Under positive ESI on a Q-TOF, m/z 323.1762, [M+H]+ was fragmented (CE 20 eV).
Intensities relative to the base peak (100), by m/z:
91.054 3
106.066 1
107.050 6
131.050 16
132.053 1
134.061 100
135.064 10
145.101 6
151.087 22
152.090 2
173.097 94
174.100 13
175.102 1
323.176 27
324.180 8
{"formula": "C20H22N2O2", "smiles": "O=C(CCc1ccccn1)NC1CC2(CCC2)Oc2ccccc21", "name": "N-{3,4-dihydrospiro[1-benzopyran-2,1'-cyclobutan]-4-yl}-3-(pyridin-2-yl)propanamide"}
